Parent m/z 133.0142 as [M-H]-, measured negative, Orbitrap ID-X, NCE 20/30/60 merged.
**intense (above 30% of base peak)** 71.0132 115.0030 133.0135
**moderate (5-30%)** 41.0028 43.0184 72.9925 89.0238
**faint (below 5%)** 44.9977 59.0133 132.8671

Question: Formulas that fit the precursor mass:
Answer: C4H6O5 (-0.3 ppm)
Question: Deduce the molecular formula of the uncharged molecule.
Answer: C4H6O5
Question: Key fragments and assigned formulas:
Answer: 115.0030 C4H3O4-, 89.0238 C3H5O3-, 72.9925 C2HO3-, 71.0132 C3H3O2-, 43.0184 C2H3O-, 41.0028 C2HO-
Question: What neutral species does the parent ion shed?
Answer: H2O (water) to 115.0030; CO2 (carbon dioxide) to 89.0238; C2H4O2 (acetic acid) to 72.9925
Question: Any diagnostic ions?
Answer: 59.0133 = acetate or sugar cross-ring ion
Question: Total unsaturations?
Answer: 2
Question: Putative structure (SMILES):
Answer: O=C(O)CC(O)C(=O)O
Question: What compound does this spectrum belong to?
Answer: malic acid
Question: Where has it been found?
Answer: Vaccinium macrocarpon, Caenorhabditis elegans, Rheum rhabarbarum and 23 more
